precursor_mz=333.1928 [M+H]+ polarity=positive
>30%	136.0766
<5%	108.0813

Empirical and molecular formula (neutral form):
C17H24N4O3
Interpreted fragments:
136.0766 C8H10NO+
Precursor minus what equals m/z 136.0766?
C9H15N3O2
Q: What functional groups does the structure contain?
amide; alcohol
Structure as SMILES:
Cc1noc(C2CC(O)C(CNC(=O)c3cc(C)n(C)c3C)C2)n1
Which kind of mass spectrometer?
Bruker timsTOF Pro 2
Which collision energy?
20/40/60 eV combined
CCS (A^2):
188.4
